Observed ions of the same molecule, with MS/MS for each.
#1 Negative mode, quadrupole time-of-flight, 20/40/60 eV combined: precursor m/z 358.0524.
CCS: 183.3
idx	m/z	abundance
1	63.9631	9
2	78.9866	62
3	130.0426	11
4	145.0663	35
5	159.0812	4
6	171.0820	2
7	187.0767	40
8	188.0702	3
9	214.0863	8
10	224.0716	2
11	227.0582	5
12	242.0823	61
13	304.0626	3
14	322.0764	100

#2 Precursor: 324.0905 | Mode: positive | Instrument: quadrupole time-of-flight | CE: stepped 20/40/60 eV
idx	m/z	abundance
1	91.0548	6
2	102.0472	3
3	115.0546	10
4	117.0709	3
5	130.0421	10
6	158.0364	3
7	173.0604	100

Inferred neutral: 323.0830 from 358.0524 as [M+Cl]-; 323.0832 from 324.0905 as [M+H]+
{"formula": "C15H17NO5S", "fragments": "from the [M+Cl]- precursor, 322.0764 C15H16NO5S-, 242.0823 C14H12NO3-, 187.0767 C12H11O2-, 145.0663 C10H9O-, 78.9866 CH3O2S-", "smiles": "CCc1ccc2occ(C(=O)NC3CS(=O)(=O)CC3O)c2c1"}
